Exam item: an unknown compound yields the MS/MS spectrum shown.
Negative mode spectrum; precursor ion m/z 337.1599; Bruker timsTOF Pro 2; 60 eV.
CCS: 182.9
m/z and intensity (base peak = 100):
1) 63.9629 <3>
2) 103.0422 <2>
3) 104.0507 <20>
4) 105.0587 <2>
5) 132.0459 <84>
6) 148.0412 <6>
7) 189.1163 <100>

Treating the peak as [M-H]- leaves a neutral of 337.1599 + 1.0073 = 338.1672 Da.
44 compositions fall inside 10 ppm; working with C17H26N2O3S (+2.3 ppm; RDBE 6).
With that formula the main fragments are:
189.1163 C12H15NO-, loss of C5H10NO2S
132.0459 C8H6NO-, loss of C9H19NO2S
104.0507 C7H6N-, loss of C10H19NO3S
Substructure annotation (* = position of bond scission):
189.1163 *c1cc(NC(=O)C(C)(C)C)ccc1C
132.0459 *C(=O)Nc1ccc(C)c(*)c1
104.0507 *Nc1ccc(C)c(*)c1
The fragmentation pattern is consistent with Cc1ccc(NC(=O)C(C)(C)C)cc1S(=O)(=O)N1CCCCC1, formula C17H26N2O3S.
